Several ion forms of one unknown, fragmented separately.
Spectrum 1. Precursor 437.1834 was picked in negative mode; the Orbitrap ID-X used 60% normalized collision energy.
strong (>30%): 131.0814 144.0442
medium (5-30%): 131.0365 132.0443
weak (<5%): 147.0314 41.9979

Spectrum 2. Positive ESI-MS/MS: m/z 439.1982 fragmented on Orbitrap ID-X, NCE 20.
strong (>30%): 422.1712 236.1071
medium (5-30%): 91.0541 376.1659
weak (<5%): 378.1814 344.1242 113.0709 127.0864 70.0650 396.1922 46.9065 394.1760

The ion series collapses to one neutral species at 438.1907 from 437.1834 as [M-H]-, 438.1909 from 439.1982 as [M+H]+.
{"formula": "C23H26N4O5", "fragments": "from the [M-H]- precursor, 41.9979 CNO-", "smiles": "NC(=O)NCCCC(NC(=O)Cn1ccc2cc(OCc3ccccc3)ccc21)C(=O)O", "name": "EiM08-11065"}
